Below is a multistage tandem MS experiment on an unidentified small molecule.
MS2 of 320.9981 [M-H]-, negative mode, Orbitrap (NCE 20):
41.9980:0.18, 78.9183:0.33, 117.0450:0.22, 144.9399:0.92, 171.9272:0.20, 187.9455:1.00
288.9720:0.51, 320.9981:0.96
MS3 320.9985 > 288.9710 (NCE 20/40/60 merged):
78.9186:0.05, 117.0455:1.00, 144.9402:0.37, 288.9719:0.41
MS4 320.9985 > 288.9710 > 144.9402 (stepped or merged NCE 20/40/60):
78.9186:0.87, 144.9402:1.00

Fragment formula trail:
C12H10BrN4O2- -(CH4O)-> C11H6BrN4O- -(C8H4N2O)-> C3H2BrN2-
formula: C12H11BrN4O2
smiles: COc1ccccc1C=NNC(=O)c1[nH]ncc1Br
